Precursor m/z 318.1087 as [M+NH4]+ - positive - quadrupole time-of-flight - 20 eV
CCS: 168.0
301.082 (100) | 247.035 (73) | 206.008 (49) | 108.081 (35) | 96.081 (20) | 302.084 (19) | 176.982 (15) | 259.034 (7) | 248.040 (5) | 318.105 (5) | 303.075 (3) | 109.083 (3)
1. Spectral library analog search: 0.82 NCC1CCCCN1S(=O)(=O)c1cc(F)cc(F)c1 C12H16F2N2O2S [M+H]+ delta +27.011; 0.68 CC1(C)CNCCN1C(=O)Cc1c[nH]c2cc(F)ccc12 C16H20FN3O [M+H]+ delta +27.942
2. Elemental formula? C13H14F2N2O2S
3. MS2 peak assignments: 301.082 C13H15F2N2O2S+, 247.035 C9H9F2N2O2S+, 206.008 C7H6F2NO2S+, 108.081 C7H10N+, 96.081 C6H10N+
4. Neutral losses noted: H3N (ammonia from the adduct) to 301.082
5. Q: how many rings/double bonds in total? 7
6. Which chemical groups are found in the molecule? nitrile; sulfonamide; benzene ring; aryl fluoride
7. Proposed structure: N#CCCN(CC1CC1)S(=O)(=O)c1cccc(F)c1F
